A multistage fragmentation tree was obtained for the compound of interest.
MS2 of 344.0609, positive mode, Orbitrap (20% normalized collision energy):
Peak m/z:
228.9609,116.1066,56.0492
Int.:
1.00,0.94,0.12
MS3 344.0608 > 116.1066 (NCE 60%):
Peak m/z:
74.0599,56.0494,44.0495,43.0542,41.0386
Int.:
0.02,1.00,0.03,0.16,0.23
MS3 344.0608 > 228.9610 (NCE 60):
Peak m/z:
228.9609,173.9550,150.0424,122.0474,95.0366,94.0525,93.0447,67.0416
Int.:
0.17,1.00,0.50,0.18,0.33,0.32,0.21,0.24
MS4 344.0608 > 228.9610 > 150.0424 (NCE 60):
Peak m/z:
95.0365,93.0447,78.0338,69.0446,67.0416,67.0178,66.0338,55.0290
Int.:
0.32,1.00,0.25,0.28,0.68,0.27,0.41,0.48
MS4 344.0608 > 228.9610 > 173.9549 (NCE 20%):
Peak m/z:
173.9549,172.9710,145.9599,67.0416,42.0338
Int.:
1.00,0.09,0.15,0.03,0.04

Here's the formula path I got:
C13H19BrN3O3+ -(C7H5BrN2O2)-> C6H14NO+
C13H19BrN3O3+ -(C6H13NO)-> C7H6BrN2O2+ -(Br)-> C7H6N2O2+
C13H19BrN3O3+ -(C6H13NO)-> C7H6BrN2O2+ -(C2HNO)-> C5H5BrNO+
{"adduct": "[M+H]+", "formula": "C13H18BrN3O3", "smiles": "CC(C)OC1CN(C(=O)Nc2cn(C)cc(Br)c2=O)C1"}
